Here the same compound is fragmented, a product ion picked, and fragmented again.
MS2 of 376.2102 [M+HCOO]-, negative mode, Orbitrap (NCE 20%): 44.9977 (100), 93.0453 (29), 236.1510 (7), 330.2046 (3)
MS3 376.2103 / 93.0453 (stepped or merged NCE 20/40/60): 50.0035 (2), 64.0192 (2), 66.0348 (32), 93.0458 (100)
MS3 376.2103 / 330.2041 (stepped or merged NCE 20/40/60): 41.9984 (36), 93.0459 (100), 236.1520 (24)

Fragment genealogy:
C17H26N7O3-, minus C12H21N5O3 gives C5H5N2-
C17H26N7O3-, minus CH2O2 gives C16H24N7O-
{"formula": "C16H25N7O", "smiles": "c1(C)nc(C)nn1CC1CCCN(C(=O)NC(C)c2cn[nH]c2)C1"}
